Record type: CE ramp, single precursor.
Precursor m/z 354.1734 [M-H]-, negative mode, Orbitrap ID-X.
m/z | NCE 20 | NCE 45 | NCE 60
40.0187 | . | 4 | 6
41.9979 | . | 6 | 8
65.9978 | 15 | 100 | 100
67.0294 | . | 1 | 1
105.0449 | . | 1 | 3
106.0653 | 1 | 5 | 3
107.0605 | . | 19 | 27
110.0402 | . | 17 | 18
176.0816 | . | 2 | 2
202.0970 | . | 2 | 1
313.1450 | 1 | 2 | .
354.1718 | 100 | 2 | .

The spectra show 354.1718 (C19H21FN5O-) as the strongest signal at low energy, with 65.9978 (C3NO-) taking its place at high energy.
1. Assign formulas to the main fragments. 65.9978 C3NO-
2. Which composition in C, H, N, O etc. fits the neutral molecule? C19H22FN5O
3. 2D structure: N#CC1C(=O)NC(N2CCN(c3ccccc3F)CC2)=NC12CCCC2
4. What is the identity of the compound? 7-[4-(2-fluorophenyl)-1-piperazinyl]-9-oxo-6,8-diazaspiro[4.5]dec-7-ene-10-carbonitrile
